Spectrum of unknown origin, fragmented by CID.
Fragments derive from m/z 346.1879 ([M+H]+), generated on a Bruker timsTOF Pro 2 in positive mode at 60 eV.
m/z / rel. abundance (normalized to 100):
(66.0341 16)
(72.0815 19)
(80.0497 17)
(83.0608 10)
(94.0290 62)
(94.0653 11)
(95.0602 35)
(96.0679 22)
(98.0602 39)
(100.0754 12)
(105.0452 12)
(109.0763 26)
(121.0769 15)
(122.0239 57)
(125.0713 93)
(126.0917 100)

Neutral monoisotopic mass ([M+H]+): 346.1879 - 1.0073 = 345.1806 Da
10 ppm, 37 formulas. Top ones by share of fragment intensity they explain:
C17H23N5O3 +1.5 ppm, 100%
C14H24FN5O4 -1.8 ppm, 100%
C15H28N3O4P -3.2 ppm, 100%
C12H24ClN9O +4.0 ppm, 100%
C11H24N9O2P +4.5 ppm, 100%
Tie-break: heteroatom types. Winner C17H23N5O3 (+1.5 ppm, RDBE 9); runner-up C14H24FN5O4 needs more element kinds.
Annotated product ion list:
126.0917 C7H12NO+, loss of C10H12N4O2
125.0713 C6H9N2O+, loss of C11H15N3O2
122.0239 C6H4NO2+, loss of C11H20N4O
98.0602 C5H8NO+, loss of C12H16N4O2
94.0290 C5H4NO+, loss of C12H20N4O2
Which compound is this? N-{[(2S,3S)-4-ethyl-3-(1-methyl-1H-pyrazol-5-yl)morpholin-2-yl]methyl}-2-oxo-1,2-dihydropyridine-4-carboxamide, C17H23N5O3, SMILES CCN1CCOC(CNC(=O)c2cc[nH]c(=O)c2)C1c1ccnn1C.
